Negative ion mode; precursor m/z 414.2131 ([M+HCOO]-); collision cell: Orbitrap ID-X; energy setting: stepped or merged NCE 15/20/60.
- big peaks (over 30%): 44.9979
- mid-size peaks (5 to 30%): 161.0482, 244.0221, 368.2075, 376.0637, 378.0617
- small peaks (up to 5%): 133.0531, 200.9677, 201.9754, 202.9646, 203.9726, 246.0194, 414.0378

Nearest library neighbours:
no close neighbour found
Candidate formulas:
C18H26F3N5 (+2.3 ppm), C20H27N5O2 (-4.3 ppm), C11H29FN9O2P (-4.6 ppm); 16 CHNOPSFCl formulas within 5 ppm
Which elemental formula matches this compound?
C20H27N5O2
Which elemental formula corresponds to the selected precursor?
C21H28N5O4-
How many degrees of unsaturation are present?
10
Is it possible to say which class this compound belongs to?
Organoheterocyclic compounds > Quinolines and derivatives > Quinolones and derivatives
Which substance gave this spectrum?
cilostazol
Structure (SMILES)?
O=C1CCc2cc(OCCCCc3nnnn3C3CCCCC3)ccc2N1
